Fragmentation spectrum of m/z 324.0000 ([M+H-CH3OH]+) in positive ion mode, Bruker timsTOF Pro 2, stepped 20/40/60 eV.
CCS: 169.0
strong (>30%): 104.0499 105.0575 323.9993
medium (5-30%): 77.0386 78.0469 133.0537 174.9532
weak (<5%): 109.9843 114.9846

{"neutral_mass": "355.0184", "formula": "C14H13NO6S2", "precursor_ion": "C13H10NO5S2+", "fragments": "105.0575 C7H7N+, 104.0499 C7H6N+, 77.0386 C6H5+", "smiles": "COC(=O)c1ccc(C)c(NS(=O)(=O)c2cc(C(=O)O)cs2)c1", "name": "5-{[5-(methoxycarbonyl)-2-methylphenyl]sulfamoyl}thiophene-3-carboxylic acid"}
